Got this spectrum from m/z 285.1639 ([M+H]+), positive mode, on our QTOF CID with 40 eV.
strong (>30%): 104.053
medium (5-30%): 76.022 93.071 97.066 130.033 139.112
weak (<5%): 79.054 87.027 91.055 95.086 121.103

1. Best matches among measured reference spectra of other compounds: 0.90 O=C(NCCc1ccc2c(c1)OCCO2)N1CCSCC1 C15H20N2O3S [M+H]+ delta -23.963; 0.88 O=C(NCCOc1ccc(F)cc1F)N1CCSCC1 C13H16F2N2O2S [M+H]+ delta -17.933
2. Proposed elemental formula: C14H24N2O2S
3. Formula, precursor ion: C14H25N2O2S+
4. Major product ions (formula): 130.033 C5H8NOS+; 104.053 C4H10NS+; 76.022 C2H6NS+
5. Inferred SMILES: C12CCCOC1C(C)(C)C2NC(=O)N1CCSCC1
6. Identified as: N-{8,8-dimethyl-2-oxabicyclo[4.2.0]octan-7-yl}thiomorpholine-4-carboxamide
